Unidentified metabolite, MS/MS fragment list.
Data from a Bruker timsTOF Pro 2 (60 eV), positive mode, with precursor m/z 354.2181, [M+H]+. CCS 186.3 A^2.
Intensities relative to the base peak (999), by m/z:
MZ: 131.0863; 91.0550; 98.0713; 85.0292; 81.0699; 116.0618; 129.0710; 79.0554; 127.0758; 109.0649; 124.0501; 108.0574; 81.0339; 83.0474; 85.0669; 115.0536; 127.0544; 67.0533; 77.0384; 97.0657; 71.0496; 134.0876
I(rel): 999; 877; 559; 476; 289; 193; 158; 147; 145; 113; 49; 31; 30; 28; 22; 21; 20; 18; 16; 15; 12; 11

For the [M+H]+ case the neutral comes to 354.2181 - 1.0073 = 353.2108 Da.
Entry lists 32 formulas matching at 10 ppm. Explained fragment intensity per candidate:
C12H29FN7O2P +1.1 ppm, 97%
C21H27N3O2 +1.4 ppm, 99%
C18H28FN3O3 -1.8 ppm, 99%
C11H25F2N9O2 +2.5 ppm, 97%
C18H31N3O2S -8.1 ppm, 99%
Parsimony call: C21H27N3O2 (+1.4 ppm, RDBE 10) beats C18H28FN3O3, which covers the fragments equally but needs more heteroatom kinds.
Assign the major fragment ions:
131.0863 C10H11+, loss of C11H17N3O2
129.0710 C10H9+, loss of C11H19N3O2
127.0758 C7H11O2+, loss of C14H17N3
116.0618 C9H8+, loss of C12H20N3O2
98.0713 C4H8N3+, loss of C17H20O2
91.0550 C7H7+, loss of C14H21N3O2; benzyl/tropylium
85.0292 C4H5O2+, loss of C17H23N3
81.0699 C6H9+, loss of C15H19N3O2
79.0554 C6H7+, loss of C15H21N3O2
Our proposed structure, C(CC(=O)Nc1c(C)cnn1C1CCCc2ccccc21)C1CCCO1, matches the formula C21H27N3O2.
